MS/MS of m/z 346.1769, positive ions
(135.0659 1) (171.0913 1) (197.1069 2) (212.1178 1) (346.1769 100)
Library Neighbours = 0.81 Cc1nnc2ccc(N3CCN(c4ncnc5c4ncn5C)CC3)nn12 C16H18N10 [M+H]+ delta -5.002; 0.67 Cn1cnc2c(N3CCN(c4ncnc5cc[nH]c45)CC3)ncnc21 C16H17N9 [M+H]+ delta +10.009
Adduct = [M+H]+
Formula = C19H19N7
Smiles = n1nc(C)n2ccnc(N3CCC(c4ccc5cccnc5n4)CC3)c12
Name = 2-(1-{3-methyl-[1,2,4]triazolo[4,3-a]pyrazin-8-yl}piperidin-4-yl)-1,8-naphthyridine
Instrument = Orbitrap ID-X
Collision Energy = NCE 20%
